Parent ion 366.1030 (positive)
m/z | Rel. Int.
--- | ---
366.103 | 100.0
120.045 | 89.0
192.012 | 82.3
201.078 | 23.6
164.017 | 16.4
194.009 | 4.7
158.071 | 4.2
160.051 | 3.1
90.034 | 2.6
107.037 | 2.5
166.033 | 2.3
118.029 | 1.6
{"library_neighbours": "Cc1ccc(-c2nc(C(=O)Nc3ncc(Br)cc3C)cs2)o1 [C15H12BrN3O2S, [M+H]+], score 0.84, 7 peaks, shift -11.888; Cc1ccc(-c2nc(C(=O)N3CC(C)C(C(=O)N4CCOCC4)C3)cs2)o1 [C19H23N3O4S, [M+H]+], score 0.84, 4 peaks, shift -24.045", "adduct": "[M+H]+", "candidate_formulas": "C18H15N5O2S (+3.0 ppm), C9H18F3N5O5S (-6.4 ppm), C14H17F2NO8 (+9.6 ppm); 115 CHNOPSFCl formulas within 10 ppm", "formula": "C18H15N5O2S", "smiles": "Cc1ccc(-c2nc(C(=O)Nc3cccc(-c4nncn4C)c3)cs2)o1", "name": "N-[3-(4-methyl-4H-1,2,4-triazol-3-yl)phenyl]-2-(5-methylfuran-2-yl)-1,3-thiazole-4-carboxamide", "instrument": "Bruker timsTOF Pro 2", "collision_energy": "stepped 20/40/60 eV", "ccs": "196.0"}
